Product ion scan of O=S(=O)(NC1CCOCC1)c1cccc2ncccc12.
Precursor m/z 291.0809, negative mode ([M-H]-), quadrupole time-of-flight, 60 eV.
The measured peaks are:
167.0619 100
154.0539 59
144.0451 18
143.0623 31
142.0670 3
141.0421 3
128.0532 11
128.0491 18 C9H6N-
116.0503 10
90.9856 6 C2H3O2S-
64.9710 5 HO2S-
63.9622 33 O2S-
